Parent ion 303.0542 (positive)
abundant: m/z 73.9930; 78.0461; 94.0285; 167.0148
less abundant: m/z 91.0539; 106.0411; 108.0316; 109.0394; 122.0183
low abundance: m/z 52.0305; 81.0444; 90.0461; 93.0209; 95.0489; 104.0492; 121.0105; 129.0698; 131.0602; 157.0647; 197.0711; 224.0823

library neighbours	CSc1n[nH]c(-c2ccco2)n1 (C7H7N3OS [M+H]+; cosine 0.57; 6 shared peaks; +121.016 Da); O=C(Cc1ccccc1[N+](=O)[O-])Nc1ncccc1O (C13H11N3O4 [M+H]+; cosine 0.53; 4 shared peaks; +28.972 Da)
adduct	[M+H]+
candidate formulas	C12H12ClFN2O4 (-0.1 ppm), C8H17Cl2N4O2P (+1.0 ppm), C13H10N4O3S (-1.4 ppm), C13H16ClO4P (-1.8 ppm), C13H8ClFN6 (-4.6 ppm); 29 CHNOPSFCl formulas within 5 ppm
formula	C13H10N4O3S
fragments	167.0148 C6H5N3OS+, 94.0285 C5H4NO+, 78.0461 C6H6+
smiles	O=[N+]([O-])c1ccc(CSc2n[nH]c(-c3ccco3)n2)cc1
instrument	Orbitrap ID-X
collision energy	NCE 60
